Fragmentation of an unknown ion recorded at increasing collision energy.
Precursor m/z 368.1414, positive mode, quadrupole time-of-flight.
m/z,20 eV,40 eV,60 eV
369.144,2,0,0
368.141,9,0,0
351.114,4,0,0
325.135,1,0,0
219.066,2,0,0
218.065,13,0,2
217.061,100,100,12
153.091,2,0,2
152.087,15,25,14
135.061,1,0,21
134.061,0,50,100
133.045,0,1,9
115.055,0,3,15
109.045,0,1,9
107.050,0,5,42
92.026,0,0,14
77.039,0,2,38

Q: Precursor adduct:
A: [M+H]+
Q: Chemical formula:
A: C20H18FN3O3
Q: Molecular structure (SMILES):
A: COc1ccc(-n2cc(O)c(C(=O)NC3(c4cccc(F)c4)CC3)n2)cc1
